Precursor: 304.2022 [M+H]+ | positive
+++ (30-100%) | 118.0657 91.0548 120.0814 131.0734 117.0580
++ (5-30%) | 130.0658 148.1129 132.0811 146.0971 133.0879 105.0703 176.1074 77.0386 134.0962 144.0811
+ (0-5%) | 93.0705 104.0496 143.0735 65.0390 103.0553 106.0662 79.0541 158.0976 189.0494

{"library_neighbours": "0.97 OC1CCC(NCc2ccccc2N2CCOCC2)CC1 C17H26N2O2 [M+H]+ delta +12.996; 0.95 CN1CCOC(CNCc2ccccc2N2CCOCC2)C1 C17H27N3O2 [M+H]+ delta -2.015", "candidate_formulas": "C17H25N3O2 (+0.8 ppm), C12H25F4N3O (+5.1 ppm), C10H22FN9O (+5.9 ppm); 10 CHNOPSFCl formulas within 10 ppm", "formula": "C17H25N3O2", "groups": "aniline nitrogen; urea; benzene ring; morpholine", "smiles": "C1COCCN1c1ccccc1CN(C)C(=O)NCC1CC1", "name": "3-(cyclopropylmethyl)-1-methyl-1-{[2-(morpholin-4-yl)phenyl]methyl}urea", "instrument": "Bruker timsTOF Pro 2", "collision_energy": "60 eV", "ccs": "172.6"}
